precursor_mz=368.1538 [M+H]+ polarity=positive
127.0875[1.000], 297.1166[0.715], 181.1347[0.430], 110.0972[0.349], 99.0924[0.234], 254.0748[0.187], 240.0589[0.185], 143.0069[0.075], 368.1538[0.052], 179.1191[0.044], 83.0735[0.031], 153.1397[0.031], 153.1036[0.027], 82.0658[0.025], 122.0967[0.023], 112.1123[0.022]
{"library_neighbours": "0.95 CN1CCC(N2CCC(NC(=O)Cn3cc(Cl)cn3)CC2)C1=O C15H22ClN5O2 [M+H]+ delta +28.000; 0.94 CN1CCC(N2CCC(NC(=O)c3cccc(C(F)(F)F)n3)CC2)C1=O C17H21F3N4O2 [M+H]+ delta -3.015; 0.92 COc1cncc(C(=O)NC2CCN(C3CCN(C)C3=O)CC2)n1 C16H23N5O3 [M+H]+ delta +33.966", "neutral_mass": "367.1463", "candidate_formulas": "C18H23ClFN3O2 (+0.7 ppm), C16H27F2NO2S2 (+3.8 ppm), C11H25F3N3O5P (-5.1 ppm); 74 CHNOPSFCl formulas within 10 ppm", "formula": "C18H23ClFN3O2", "precursor_ion": "C18H24ClFN3O2+", "groups": "amide; lactam; tertiary amine; benzene ring; piperidine; aryl fluoride; aryl chloride", "smiles": "CN1CCC(N2CCC(NC(=O)Cc3cccc(Cl)c3F)CC2)C1=O", "instrument": "Bruker timsTOF Pro 2", "collision_energy": "40 eV", "ccs": "185.4"}
